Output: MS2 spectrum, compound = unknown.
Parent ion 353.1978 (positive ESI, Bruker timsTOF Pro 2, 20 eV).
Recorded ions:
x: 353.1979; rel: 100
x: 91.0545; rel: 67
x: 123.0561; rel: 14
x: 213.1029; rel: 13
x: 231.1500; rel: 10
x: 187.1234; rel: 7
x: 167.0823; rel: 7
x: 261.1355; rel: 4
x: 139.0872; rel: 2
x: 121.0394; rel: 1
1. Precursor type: [M+H]+
2. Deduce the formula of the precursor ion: C20H25N4O2+
3. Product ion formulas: 261.1355 C13H17N4O2+, 213.1029 C13H13N2O+, 187.1234 C12H15N2+, 167.0823 C8H11N2O2+, 123.0561 C6H7N2O+, 91.0545 C7H7+
4. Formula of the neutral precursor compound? C20H24N4O2
5. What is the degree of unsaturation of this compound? 11
6. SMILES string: CCc1c(C(=O)N2CCCC3C(=O)NCC32)cnn1Cc1ccccc1
7. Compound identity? (4aR,7aS)-1-(1-benzyl-5-ethyl-1H-pyrazole-4-carbonyl)-octahydro-1H-pyrrolo[3,4-b]pyridin-5-one
